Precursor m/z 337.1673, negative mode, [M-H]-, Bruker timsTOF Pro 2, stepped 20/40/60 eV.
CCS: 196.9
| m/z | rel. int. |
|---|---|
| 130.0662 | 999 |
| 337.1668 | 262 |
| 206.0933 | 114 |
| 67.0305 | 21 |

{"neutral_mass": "338.1743", "candidate_formulas": "C19H22N4O2 (+0.9 ppm), C16H26ClF3N2 (+2.7 ppm), C9H23FN10OS (-4.5 ppm), C15H18N10 (+8.8 ppm); 39 CHNOPSFCl formulas within 10 ppm", "formula": "C19H22N4O2", "fragments": "206.0933 C10H12N3O2-; 130.0662 C9H8N-", "groups": "amide; alcohol; nitrile; benzene ring; imidazole", "smiles": "N#CCc1ccccc1CC(=O)NC1CC(Cn2ccnc2)CC1O", "name": "rac-2-[2-(cyanomethyl)phenyl]-N-[(1R,2R)-2-hydroxy-4-[(1H-imidazol-1-yl)methyl]cyclopentyl]acetamide"}
